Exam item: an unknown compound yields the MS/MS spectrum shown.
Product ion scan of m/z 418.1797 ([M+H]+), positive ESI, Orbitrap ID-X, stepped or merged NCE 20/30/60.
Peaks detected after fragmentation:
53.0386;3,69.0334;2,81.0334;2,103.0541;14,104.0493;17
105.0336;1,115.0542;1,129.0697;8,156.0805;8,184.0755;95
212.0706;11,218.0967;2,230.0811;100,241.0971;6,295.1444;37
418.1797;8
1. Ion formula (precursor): C21H28N3O4S+
2. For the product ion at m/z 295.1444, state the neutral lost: C3H9NO2S
3. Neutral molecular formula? C21H27N3O4S
4. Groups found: amide; sulfonamide; benzene ring; piperidine
5. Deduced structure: CCS(=O)(=O)N(C)C1CCN(C(=O)c2nc(-c3ccccc3)oc2C2CC2)CC1
